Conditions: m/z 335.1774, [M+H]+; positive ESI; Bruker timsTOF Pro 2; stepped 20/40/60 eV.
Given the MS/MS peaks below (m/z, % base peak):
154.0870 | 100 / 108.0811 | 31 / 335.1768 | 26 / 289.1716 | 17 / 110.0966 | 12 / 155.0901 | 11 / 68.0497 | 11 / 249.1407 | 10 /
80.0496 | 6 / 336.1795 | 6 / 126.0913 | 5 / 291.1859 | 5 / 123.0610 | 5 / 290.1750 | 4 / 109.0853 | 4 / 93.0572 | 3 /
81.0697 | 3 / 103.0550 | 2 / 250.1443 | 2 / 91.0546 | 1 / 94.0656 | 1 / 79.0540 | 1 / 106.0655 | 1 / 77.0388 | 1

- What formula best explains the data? C18H23FN2O3
- RDBE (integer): 8
- Key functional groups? carboxylic acid, amide, tertiary amine, benzene ring, pyrrolidine, aryl fluoride
- What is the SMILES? CN(CCc1ccc(F)cc1)C(=O)C1CCC(C(=O)O)N1C1CC1
